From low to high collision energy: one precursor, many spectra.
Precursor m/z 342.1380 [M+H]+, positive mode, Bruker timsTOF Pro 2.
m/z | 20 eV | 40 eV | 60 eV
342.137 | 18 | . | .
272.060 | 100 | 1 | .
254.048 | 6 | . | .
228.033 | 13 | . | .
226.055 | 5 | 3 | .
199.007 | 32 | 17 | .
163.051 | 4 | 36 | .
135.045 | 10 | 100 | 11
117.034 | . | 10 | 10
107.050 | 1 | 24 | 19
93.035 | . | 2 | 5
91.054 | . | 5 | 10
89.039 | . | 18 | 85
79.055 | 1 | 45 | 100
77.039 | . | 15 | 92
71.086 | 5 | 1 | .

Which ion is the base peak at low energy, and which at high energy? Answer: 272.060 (C11H14NO5S+) and 79.055 (C6H7+), respectively.
- Interpreted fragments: 272.060 C11H14NO5S+, 228.033 C9H10NO4S+, 199.007 C8H7O4S+, 135.045 C8H7O2+, 107.050 C7H7O+, 91.054 C7H7+, 89.039 C7H5+, 79.055 C6H7+
- State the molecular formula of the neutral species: C16H23NO5S
- Any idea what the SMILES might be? C(C(=O)O)c1cccc(S(=O)(=O)N2CC(OC(C)(C)CC)C2)c1
- Assigned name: 2-[3-({3-[(2-methylbutan-2-yl)oxy]azetidin-1-yl}sulfonyl)phenyl]acetic acid
